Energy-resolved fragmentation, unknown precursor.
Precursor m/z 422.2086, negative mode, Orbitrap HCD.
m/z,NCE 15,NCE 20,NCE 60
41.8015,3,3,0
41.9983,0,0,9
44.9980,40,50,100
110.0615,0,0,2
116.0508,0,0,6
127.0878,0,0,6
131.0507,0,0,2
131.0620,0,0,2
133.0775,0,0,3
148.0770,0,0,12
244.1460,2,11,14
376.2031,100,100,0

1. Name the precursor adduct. [M+HCOO]-
2. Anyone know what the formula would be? C23H27N3O2
3. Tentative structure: O=C(NC1CC1c1cccnc1)C1CCN(C(=O)CCc2ccccc2)CC1
